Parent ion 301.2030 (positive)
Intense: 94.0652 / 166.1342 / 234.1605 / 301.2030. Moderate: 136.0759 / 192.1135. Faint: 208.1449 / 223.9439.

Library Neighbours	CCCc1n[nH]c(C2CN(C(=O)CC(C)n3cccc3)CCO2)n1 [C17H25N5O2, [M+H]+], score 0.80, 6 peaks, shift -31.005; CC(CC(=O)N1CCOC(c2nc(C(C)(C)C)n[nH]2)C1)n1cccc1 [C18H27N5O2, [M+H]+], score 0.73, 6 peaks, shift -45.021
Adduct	[M+H]+
Formula	C17H24N4O
Smiles	CC(CC(=O)N1CCC(c2ccnn2C)CC1)n1cccc1
Instrument	Orbitrap ID-X
Collision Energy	20% (normalized)
